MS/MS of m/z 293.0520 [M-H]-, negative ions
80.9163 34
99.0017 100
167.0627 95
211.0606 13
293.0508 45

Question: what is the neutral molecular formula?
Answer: C14H15ClN2OS
Question: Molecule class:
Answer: Benzene and substituted derivatives / Phenylacetamides
Question: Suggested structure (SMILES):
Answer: CC(C)C(C(=O)Nc1nccs1)c1ccc(Cl)cc1
Question: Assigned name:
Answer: 4-CMTB
Question: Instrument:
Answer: Orbitrap ID-X
Question: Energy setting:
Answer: 30% (normalized)
